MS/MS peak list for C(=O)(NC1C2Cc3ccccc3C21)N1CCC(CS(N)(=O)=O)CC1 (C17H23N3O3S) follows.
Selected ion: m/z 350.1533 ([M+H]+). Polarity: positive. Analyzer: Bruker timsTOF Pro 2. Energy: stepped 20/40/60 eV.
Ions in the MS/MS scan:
over 30%:
205.065
5 to 30%:
350.154 / 188.038 / 179.085 / 129.071 / 124.077 / 95.050 / 82.066 / 81.071 / 79.055
up to 5%:
162.059 / 128.063 / 106.066 / 98.097 / 96.081
Collision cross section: 184.5
